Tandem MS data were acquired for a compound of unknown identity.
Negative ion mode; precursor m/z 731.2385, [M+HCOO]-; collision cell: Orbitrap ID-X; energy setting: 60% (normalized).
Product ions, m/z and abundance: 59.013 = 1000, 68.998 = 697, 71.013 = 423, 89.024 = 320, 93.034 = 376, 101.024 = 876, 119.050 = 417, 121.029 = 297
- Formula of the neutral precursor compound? C31H42O17
- Assigned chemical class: Lipids and lipid-like molecules > Saccharolipids
- Which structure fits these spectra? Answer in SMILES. C(O)C1OC(OC2OC=C(C(=O)OC)C(CC(=O)OCC3OC(OCCc4ccc(O)cc4)C(O)C(O)C3O)C2=CC)C(O)C(O)C1O
- Substance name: Nuezhenide
- Taxonomic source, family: Oleaceae
